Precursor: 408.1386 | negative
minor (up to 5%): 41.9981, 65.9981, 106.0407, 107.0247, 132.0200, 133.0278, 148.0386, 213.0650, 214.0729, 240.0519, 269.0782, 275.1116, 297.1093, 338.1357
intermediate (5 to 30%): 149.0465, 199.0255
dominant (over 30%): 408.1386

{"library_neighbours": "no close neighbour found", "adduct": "[M-H]-", "neutral_mass": "409.1474", "formula": "C17H18F3N7O2", "fragments": "240.0519 C11H6N5O2-; 106.0407 C5H4N3-", "rdbe": "11", "smiles": "Cc1c(C(=O)N2CCN(CC(F)(F)F)CC2)cnn1-c1nn2cccc2c(=O)[nH]1", "instrument": "Orbitrap ID-X", "collision_energy": "merged NCE 20/60"}
